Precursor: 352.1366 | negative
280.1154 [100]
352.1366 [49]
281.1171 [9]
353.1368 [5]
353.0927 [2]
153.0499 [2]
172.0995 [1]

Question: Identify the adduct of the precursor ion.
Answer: [M-H]-
Question: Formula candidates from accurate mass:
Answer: C18H21F2NO4 (0.0 ppm), C8H19F4N7O4 (+1.2 ppm), C24H19NO2 (+6.5 ppm), C15H25F2NO4S (-9.5 ppm); 59 CHNOPSFCl formulas within 10 ppm
Question: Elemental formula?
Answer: C18H21F2NO4
Question: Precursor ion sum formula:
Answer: C18H20F2NO4-
Question: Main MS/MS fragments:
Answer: 280.1154 C15H16F2NO2-
Question: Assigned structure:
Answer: C(=O)(O)CCN(C(=O)C1CC1c1ccc(F)c(F)c1)C1CCOCC1
Question: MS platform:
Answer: Bruker timsTOF Pro 2
Question: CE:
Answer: 20 eV
Question: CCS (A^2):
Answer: 194.0
